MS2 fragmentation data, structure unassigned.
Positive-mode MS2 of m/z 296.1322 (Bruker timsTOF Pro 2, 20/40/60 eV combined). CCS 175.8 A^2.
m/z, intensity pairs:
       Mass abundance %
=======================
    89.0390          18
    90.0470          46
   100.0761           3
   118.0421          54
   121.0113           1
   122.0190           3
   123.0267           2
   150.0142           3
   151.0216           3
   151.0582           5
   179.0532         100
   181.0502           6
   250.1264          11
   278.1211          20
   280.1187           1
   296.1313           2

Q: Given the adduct [M+H]+, what is the neutral mass? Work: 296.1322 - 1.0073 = 295.1249 Da.
Neutral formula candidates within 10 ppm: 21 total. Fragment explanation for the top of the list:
C13H15F2N5O +1.5 ppm, 51%
C15H21NO3S +2.4 ppm, 97%
C9H22N5O2PS +5.9 ppm, 89%
C8H18FN7O2S +7.6 ppm, 72%
C15H18FNO4 +10.0 ppm, 46%
Going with C15H21NO3S here - most fragments fit it, +2.4 ppm off, RDBE 6.
Fragment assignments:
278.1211 C15H20NO2S+, loss of water (H2O)
179.0532 C10H11OS+, loss of C5H11NO2
118.0421 C8H6O+, loss of C7H16NO2S
90.0470 C7H6+, loss of C8H16NO3S
89.0390 C7H5+, loss of C8H17NO3S
In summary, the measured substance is O=C(O)C(C)(C)CNC(=O)c1ccc(CSCC)cc1, of composition C15H21NO3S.
